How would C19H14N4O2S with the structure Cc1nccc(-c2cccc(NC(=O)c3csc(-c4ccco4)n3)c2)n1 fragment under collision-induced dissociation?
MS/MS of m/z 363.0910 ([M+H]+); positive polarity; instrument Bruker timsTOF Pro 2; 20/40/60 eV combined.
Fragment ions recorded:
#m/z | Relative intensity | annotation
106.029 | 0.28 | 
116.050 | 0.11 | 
124.022 | 0.11 | C6H6NS+
144.045 | 0.27 | 
150.001 | 0.07 | C7H4NOS+
152.017 | 0.13 | C7H6NOS+
177.996 | 0.50 | C8H4NO2S+
179.993 | 0.03 | 
212.083 | 0.72 | C12H10N3O+
363.092 | 1.00 | C19H15N4O2S+
CCS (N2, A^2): 196.1
